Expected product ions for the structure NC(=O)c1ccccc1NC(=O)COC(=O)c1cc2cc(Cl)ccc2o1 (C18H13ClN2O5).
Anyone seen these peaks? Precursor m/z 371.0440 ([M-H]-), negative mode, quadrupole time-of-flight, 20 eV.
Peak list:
150.9960:1.00, 175.0517:0.20, 194.0019:0.02, 194.9855:0.71, 209.0012:0.05, 353.0342:0.02, 371.0446:0.08
